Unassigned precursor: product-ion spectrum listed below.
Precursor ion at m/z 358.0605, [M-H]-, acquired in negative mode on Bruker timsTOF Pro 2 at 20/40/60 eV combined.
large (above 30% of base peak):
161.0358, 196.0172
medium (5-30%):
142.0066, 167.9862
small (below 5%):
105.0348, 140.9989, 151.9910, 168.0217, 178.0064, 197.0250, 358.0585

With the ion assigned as [M-H]-, the free molecule has mass 358.0605 + 1.0073 = 359.0678.
Of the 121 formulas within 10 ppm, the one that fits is C17H14ClN3O4 (+1.4 ppm, RDBE 12).
Top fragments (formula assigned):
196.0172 C9H7ClNO2-, loss of C8H6N2O2
178.0064 C9H5ClNO-, loss of C8H8N2O3
167.9862 C7H3ClNO2-, loss of C10H10N2O2
161.0358 C8H5N2O2-, loss of C9H8ClNO2
142.0066 C6H5ClNO-, loss of C11H8N2O3
Putative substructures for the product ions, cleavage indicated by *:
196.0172 *CCC(=O)Nc1cccc(Cl)c1O
178.0064 *CCC(=O)Nc1cccc(Cl)c1*
167.9862 *C(=O)Nc1cccc(Cl)c1O
161.0358 *n1[nH]c(=O)c2ccccc2c1=O
Record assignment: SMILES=O=C(CCn1[nH]c(=O)c2ccccc2c1=O)Nc1cccc(Cl)c1O; formula=C17H14ClN3O4
